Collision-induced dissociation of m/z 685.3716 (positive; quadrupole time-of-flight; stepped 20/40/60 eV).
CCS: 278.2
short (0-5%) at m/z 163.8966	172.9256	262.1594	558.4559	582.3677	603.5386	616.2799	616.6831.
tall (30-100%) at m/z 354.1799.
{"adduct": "[2M+Na]+", "formula": "C18H25N3O3"}
